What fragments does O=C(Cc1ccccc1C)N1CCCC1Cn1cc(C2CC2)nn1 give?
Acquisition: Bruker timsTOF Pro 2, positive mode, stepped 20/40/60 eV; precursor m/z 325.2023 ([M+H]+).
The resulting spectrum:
BIG PEAKS at m/z 216.139 [C14H18NO+].
MID-SIZE PEAKS at m/z 84.082 [C5H10N+],105.071 [C8H9+].
SMALL PEAKS at m/z 79.055 [C6H7+].
Ion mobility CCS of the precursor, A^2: 169.8
